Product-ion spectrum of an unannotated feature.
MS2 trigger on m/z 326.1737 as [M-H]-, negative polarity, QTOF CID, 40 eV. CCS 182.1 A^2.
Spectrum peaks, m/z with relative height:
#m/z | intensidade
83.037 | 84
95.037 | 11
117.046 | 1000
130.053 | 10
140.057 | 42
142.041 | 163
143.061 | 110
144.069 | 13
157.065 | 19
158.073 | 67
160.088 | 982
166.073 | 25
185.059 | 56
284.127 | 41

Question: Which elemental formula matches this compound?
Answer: C16H21N7O
Question: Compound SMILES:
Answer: CC(NC(=O)Cn1cnc(N)n1)c1nc2ccccc2n1C(C)C
Question: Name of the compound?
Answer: 2-(3-amino-1H-1,2,4-triazol-1-yl)-N-{1-[1-(propan-2-yl)-1H-1,3-benzodiazol-2-yl]ethyl}acetamide
